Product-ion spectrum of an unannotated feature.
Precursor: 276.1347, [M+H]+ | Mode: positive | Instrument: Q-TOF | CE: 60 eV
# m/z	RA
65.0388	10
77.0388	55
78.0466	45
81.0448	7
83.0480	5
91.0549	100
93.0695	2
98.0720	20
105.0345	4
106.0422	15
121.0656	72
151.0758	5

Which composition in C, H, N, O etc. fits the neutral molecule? C14H17N3O3. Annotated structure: COc1ccc(CC(=O)Nc2ccn(C)n2)c(OC)c1.
